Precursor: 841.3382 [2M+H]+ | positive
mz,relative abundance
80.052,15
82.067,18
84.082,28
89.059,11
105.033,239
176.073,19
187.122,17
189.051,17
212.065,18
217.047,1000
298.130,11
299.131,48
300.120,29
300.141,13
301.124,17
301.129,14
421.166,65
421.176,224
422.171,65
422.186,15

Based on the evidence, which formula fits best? C22H23F3N2O3
Telltale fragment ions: 105.033 = benzoyl; 84.082 = tetrahydropyridinium (piperidine type)
Inferred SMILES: C1CC(NC(=O)c2ccccc2)CCN1C(=O)c1ccc(COCC(F)(F)F)cc1
Instrument: Bruker timsTOF Pro 2
Collision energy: 60 eV
CCS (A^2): 286.3
